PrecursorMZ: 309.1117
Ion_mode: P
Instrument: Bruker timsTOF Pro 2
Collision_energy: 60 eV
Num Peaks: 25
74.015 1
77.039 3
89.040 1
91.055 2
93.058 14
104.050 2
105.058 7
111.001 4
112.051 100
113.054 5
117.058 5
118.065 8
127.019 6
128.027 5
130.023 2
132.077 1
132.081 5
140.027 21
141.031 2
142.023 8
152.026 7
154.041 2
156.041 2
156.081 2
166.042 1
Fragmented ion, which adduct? [M+H]+. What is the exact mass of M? 308.1040. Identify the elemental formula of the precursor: C14H18ClN4O2+. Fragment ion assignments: 152.026 C8H7ClN+, 140.027 C7H7ClN+, 118.065 C8H8N+, 112.051 C4H6N3O+, 105.058 C7H7N+. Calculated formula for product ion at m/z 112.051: C4H6N3O+. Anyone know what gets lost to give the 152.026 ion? C6H11N3O2. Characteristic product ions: 77.039 = phenyl. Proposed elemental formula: C14H17ClN4O2. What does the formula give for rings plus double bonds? 8. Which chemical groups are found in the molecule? amide, benzene ring, aryl chloride. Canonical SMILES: CCCN(C(=O)Cn1ncn(C)c1=O)c1ccc(Cl)cc1.
